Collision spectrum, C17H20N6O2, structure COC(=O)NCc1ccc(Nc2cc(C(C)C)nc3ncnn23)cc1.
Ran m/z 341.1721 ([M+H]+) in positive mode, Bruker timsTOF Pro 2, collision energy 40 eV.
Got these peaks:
>30%: 254.140 266.140 309.146. 5-30%: 95.035 137.083 151.098 251.117 293.114 294.122 341.172. <5%: 239.118 325.141.
Ion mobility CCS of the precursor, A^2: 188.5
